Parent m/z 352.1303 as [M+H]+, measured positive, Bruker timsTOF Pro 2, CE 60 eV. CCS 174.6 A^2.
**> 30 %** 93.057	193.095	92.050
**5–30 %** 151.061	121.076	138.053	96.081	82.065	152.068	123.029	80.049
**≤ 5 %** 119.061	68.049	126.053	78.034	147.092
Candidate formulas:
C14H20F3N3O2S (+0.5 ppm), C15H24F2NO2PS (-0.9 ppm), C14H15F2N7O2 (-7.1 ppm), C13H22FN3O5S (-9.7 ppm); 77 CHNOPSFCl formulas within 10 ppm
From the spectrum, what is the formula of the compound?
C14H20F3N3O2S
Product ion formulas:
193.095 C8H12F3N2+; 93.057 C6H7N+; 92.050 C6H6N+
What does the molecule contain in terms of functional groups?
tertiary amine, sulfonamide, pyridine, piperidine, trifluoromethyl
Proposed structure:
CS(=O)(=O)N(CC(F)(F)F)C1CCN(Cc2ccccn2)CC1
